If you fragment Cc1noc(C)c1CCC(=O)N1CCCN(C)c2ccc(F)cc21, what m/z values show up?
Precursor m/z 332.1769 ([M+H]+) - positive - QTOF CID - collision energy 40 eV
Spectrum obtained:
ProductMz,Abund,annotation
68.051,0.10,C4H6N+
110.061,0.52,
138.059,0.08,C7H7FN2+
151.068,0.12,C8H8FN2+
153.083,0.42,C8H10FN2+
166.091,0.76,C9H11FN2+
180.107,0.21,C10H13FN2+
181.114,1.00,C10H14FN2+
